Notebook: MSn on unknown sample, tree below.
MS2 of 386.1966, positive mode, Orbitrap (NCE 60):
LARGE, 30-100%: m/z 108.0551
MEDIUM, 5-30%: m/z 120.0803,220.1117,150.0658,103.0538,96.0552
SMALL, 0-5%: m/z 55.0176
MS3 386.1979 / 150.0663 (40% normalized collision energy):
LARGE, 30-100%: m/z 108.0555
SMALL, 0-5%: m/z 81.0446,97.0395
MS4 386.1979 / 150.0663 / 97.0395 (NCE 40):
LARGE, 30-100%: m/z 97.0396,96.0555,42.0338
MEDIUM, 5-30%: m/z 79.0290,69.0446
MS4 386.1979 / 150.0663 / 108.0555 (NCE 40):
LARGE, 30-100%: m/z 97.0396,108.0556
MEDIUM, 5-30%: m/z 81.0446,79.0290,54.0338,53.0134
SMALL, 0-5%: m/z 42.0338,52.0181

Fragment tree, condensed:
C23H24N5O+, minus C16H16N2 gives C7H8N3O+, minus C3H3N gives C4H5N2O+
C23H24N5O+, minus C16H16N2 gives C7H8N3O+, minus C2H2O gives C5H6N3+
adduct: [M+H]+
formula: C23H23N5O
smiles: O=C(CCNc1ncccn1)NCC(c1ccccc1)c1c[nH]c2ccccc12
